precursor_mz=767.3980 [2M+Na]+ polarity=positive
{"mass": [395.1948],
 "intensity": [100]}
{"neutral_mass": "372.2049", "formula": "C21H28N2O4", "instrument": "Bruker timsTOF Pro 2", "collision_energy": "40 eV", "ccs": "253.1"}
